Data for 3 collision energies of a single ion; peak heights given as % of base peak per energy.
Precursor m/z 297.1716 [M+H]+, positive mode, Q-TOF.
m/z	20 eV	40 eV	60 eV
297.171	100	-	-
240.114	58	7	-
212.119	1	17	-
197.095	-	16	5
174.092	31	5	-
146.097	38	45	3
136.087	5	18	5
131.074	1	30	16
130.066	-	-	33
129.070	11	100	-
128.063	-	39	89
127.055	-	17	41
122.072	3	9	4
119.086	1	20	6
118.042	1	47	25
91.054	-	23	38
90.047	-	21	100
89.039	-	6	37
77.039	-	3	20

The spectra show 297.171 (C17H21N4O+) as the strongest signal at low energy, with 90.047 (C7H6+) taking its place at high energy.
Main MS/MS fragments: 240.114 C14H14N3O+, 212.119 C13H14N3+, 174.092 C11H12NO+, 146.097 C10H12N+, 136.087 C7H10N3+, 131.074 C9H9N+, 130.066 C9H8N+, 118.042 C6H4N3+. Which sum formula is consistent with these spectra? C17H20N4O. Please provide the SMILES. Cc1ccnc(N(C)Cc2ccc(C(=O)NC3CC3)cc2)n1.
